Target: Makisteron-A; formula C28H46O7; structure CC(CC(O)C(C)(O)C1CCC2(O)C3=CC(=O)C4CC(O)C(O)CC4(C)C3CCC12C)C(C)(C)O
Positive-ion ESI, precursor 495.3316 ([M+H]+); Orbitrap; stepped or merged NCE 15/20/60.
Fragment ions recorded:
55.054; I=13 C4H7+
93.070; I=17 C7H9+
95.049; I=23 C6H7O+
95.085; I=36 C7H11+
107.085; I=19 C8H11+
121.101; I=15 C9H13+
145.101; I=28 C11H13+
173.096; I=13 C12H13O+
173.132; I=13 C13H17+
179.143; I=25 C12H19O+
303.196; I=14 C19H27O3+
357.206; I=36 C22H29O4+
371.222; I=76 C23H31O4+
441.301; I=25 C28H41O4+
459.311; I=100 C28H43O5+
495.331; I=13 C28H47O7+
